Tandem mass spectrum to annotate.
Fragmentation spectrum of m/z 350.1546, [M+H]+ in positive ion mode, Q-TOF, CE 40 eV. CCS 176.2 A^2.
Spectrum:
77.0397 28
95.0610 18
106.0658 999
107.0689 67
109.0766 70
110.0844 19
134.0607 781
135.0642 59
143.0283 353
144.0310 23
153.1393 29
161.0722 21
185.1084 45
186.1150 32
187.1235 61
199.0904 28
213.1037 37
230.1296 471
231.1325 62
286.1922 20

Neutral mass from [M+H]+: 350.1546 - 1.0073 = 349.1473 Da.
Taking C17H23N3O3S from the 58 candidates at 10 ppm (+3.8 ppm error, RDBE 8).
Main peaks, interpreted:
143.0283 C5H7N2OS+, loss of C12H17NO2
134.0607 C8H8NO+, loss of C9H16N2O2S
109.0766 C6H9N2+, loss of C11H15NO3S
106.0658 C7H8N+, loss of C10H16N2O3S
Interpreted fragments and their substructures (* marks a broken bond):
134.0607 *Cc1ccc(C(N)=O)cc1
109.0766 *Cn1c(*)nc(C)c1C
The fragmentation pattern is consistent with Cc1nc(S(=O)(=O)Cc2ccc(C(N)=O)cc2)n(CC(C)C)c1C, formula C17H23N3O3S.
Caveat: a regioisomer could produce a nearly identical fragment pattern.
